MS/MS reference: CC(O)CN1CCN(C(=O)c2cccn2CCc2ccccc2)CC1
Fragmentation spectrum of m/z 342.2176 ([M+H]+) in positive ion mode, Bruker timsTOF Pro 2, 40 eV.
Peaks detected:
strong (>30%): 105.070 131.050 170.097 198.092
medium (5-30%): 80.050 103.055 168.082 180.082
CCS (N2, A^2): 179.4
